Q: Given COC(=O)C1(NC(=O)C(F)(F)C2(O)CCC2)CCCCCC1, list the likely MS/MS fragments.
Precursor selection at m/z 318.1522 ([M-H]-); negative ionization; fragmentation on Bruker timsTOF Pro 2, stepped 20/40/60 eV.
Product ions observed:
peak_mz = 216.084, y = 999, label = C10H12F2NO2-
peak_mz = 152.088, y = 826
peak_mz = 172.094, y = 644, label = C9H12F2N-
peak_mz = 318.152, y = 345, label = C15H22F2NO4-
peak_mz = 121.047, y = 240, label = C5H7F2O-
peak_mz = 93.015, y = 158, label = C6H2F-
peak_mz = 222.130, y = 50, label = C13H17FNO-
peak_mz = 196.077, y = 40, label = C10H11FNO2-
